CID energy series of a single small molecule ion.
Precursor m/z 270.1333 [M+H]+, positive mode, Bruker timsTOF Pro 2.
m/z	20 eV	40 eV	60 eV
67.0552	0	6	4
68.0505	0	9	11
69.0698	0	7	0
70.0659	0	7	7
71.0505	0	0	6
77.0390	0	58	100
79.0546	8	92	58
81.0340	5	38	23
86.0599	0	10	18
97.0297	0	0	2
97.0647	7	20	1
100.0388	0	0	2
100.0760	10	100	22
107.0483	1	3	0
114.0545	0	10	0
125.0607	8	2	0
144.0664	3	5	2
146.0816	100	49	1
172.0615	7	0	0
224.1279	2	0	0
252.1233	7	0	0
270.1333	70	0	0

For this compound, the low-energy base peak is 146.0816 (C6H12NO3+) and the high-energy base peak is 77.0390 (C6H5+).
What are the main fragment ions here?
146.0816 C6H12NO3+; 100.0760 C5H10NO+; 97.0647 C6H9O+; 86.0599 C4H8NO+; 81.0340 C5H5O+; 79.0546 C6H7+; 77.0390 C6H5+; 68.0505 C4H6N+
Anyone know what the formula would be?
C13H19NO5
Top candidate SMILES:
C(=O)(C1CC2CCC1O2)N1CCC(OC)(C(=O)O)C1
Name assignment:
3-methoxy-1-{7-oxabicyclo[2.2.1]heptane-2-carbonyl}pyrrolidine-3-carboxylic acid
